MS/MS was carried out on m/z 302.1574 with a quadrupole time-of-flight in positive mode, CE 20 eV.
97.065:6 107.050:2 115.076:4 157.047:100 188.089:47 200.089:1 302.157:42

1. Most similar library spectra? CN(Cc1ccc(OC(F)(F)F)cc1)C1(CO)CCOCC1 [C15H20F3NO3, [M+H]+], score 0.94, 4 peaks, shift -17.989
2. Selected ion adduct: [M+H]+
3. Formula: C15H21F2NO3
4. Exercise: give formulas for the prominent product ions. 188.089 C9H12F2NO+; 157.047 C8H7F2O+; 115.076 C6H11O2+; 97.065 C6H9O+
5. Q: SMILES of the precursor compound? CN(Cc1ccc(OC(F)F)cc1)C1(CO)CCOCC1
